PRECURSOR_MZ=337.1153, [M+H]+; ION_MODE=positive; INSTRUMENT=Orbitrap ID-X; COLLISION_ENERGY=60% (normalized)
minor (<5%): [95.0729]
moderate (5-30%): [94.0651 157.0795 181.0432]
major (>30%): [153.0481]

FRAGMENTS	181.0432 C8H9N2OS+, 157.0795 C7H13N2S+, 153.0481 C7H9N2S+
FORMULA	C15H20N4OS2
RDBE	8
SMILES	C(C)(C)(C)c1csc(NC(=O)CSc2nc(C)cc(C)n2)n1
